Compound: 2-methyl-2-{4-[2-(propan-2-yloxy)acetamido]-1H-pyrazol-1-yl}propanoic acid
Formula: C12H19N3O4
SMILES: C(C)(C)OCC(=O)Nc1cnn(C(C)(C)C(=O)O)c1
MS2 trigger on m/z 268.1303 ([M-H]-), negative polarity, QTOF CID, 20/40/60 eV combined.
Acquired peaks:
strong (>30%): 108.0559 [C5H6N3-] 182.0930 [C8H12N3O2-] 197.1294 224.1401 [C11H18N3O2-] 268.1295 [C12H18N3O4-]
medium (5-30%): 97.0759 [C5H9N2-] 124.0886 [C6H10N3-] 140.0453 [C5H6N3O2-] 155.0820 [C7H11N2O2-] 208.1086 [C10H14N3O2-]
weak (<5%): 107.0607 [C6H7N2-] 116.0710 [C5H10NO2-]
CCS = 179.3
